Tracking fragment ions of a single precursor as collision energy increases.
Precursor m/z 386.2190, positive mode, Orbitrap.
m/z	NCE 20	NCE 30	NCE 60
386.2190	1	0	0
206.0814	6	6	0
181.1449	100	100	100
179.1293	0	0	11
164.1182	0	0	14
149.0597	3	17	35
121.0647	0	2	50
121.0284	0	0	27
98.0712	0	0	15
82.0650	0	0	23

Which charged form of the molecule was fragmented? [M+H]+
What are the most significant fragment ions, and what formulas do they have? 181.1449 C9H17N4+, 179.1293 C9H15N4+, 164.1182 C9H14N3+, 149.0597 C9H9O2+, 121.0647 C8H9O+, 121.0284 C7H5O2+, 98.0712 C4H8N3+, 82.0650 C5H8N+
Best-fit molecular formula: C20H27N5O3
Annotation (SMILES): CCOc1ccccc1C(=O)NCC(=O)N1CCC(c2nncn2CC)CC1
